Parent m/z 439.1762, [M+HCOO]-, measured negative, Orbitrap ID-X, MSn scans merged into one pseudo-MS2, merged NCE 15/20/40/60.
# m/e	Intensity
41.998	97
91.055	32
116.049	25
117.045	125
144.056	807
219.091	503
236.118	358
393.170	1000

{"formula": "C25H22N4O", "fragments": "393.170 C25H21N4O-; 236.118 C15H14N3-; 219.091 C15H11N2-; 144.056 C8H6N3-; 117.045 C7H5N2-", "smiles": "O=C(Cn1ccc2ccccc21)NC(Cc1ccccc1)c1nc2ccccc2[nH]1"}
